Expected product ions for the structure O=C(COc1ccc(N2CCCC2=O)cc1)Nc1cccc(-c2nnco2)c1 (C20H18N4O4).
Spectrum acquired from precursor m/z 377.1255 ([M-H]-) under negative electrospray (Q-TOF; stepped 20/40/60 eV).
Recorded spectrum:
major: 176.072, 276.115, 319.120, 377.126
moderate: 107.038, 118.030, 161.036
minor: 334.120
Ion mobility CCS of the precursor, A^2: 201.2
